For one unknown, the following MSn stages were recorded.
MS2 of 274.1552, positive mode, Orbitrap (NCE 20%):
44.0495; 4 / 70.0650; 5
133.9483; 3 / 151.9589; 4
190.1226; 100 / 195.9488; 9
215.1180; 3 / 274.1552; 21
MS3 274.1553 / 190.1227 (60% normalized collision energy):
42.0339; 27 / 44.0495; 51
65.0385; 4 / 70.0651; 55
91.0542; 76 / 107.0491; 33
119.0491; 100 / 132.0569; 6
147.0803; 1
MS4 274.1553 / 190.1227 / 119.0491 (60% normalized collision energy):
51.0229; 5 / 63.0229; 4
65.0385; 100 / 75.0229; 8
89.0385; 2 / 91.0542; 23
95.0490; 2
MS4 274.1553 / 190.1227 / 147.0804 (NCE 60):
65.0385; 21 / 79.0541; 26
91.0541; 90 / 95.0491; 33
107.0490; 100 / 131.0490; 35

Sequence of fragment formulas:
C15H20N3O2+, minus C3H4N2O gives C12H16NO+, minus C4H9N gives C8H7O+
C15H20N3O2+, minus C3H4N2O gives C12H16NO+, minus C2H5N gives C10H11O+
Precursor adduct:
[M+H]+
So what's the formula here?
C15H19N3O2
Substance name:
4-{1-[(5-methyl-1,2,4-oxadiazol-3-yl)methyl]piperidin-4-yl}phenol
Report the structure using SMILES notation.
Cc1nc(CN2CCC(c3ccc(O)cc3)CC2)no1
